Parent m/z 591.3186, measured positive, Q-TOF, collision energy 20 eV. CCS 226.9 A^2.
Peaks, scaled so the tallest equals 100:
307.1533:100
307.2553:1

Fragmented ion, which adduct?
[2M+Na]+
Which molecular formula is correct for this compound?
C16H20N4O
What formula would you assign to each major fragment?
307.1533 C16H20N4NaO+
